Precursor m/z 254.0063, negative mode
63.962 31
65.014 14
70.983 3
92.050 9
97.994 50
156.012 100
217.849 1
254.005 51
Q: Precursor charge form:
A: [M-H]-
Q: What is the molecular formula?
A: C9H9N3O2S2
Q: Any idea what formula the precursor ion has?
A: C9H8N3O2S2-
Q: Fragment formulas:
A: 156.012 C6H6NO2S-; 97.994 C3H2N2S-; 92.050 C6H6N-; 63.962 O2S-
Q: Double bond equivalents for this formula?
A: 7
Q: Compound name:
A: sulfathiazole
Q: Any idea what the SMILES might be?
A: Nc1ccc(S(=O)(=O)Nc2nccs2)cc1
Q: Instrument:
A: Orbitrap ID-X
Q: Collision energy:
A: stepped or merged NCE 20/30/60
